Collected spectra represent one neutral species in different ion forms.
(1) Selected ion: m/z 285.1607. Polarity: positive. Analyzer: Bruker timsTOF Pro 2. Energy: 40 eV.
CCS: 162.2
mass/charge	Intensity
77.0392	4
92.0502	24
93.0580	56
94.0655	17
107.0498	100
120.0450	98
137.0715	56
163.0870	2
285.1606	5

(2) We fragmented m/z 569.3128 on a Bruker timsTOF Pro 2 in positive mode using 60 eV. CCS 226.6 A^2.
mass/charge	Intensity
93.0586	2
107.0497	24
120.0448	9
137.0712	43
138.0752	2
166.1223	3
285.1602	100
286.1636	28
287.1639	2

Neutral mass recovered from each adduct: 284.1534 from 285.1607 as [M+H]+; 284.1528 from 569.3128 as [2M+H]+.
1. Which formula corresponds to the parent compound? C17H20N2O2
2. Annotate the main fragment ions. from the [M+H]+ precursor, 137.0715 C7H9N2O+; 120.0450 C7H6NO+; 107.0498 C7H7O+; 93.0580 C6H7N+; 92.0502 C6H6N+
3. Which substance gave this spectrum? N-[4-(4-hydroxyphenyl)butan-2-yl]-2-(pyridin-3-yl)acetamide
4. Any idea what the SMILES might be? CC(CCc1ccc(O)cc1)NC(=O)Cc1cccnc1
